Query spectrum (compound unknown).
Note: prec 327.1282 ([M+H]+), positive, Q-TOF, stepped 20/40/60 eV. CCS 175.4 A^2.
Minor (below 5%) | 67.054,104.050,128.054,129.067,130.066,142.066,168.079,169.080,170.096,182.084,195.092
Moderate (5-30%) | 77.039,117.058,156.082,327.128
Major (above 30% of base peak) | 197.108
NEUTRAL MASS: 326.1201
PRECURSOR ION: C17H19N4OS+
FRAGMENTS: 197.108 C13H13N2+; 169.080 C8H13N2S+; 77.039 C6H5+
FORMULA: C17H18N4OS
RDBE: 11
NAME: 5-methyl-3-{[({1-phenyl-1H,4H,5H,6H-cyclopenta[c]pyrazol-3-yl}methyl)sulfanyl]methyl}-1,2,4-oxadiazole
SMILES: S(Cc1noc(C)n1)Cc1nn(-c2ccccc2)c2c1CCC2
